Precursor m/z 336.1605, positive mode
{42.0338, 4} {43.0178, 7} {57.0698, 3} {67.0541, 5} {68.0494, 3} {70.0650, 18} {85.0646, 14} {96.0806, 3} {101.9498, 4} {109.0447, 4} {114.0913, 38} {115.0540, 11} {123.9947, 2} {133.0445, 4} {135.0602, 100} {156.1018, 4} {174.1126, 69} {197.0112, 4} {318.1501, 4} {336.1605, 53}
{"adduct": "[M+H]+", "formula": "C18H22FNO4", "fragments": "174.1126 C8H16NO3+, 135.0602 C9H8F+, 115.0540 C9H7+, 114.0913 C6H12NO+, 85.0646 C5H9O+, 70.0650 C4H8N+, 67.0541 C5H7+, 43.0178 C2H3O+", "smiles": "N(CCC(=O)O)(CC1CCCO1)C(=O)C1CCc2cc(F)ccc21", "instrument": "Orbitrap ID-X, MSn scans merged into one pseudo-MS2", "collision_energy": "stepped or merged NCE 15/20/30/40/60"}
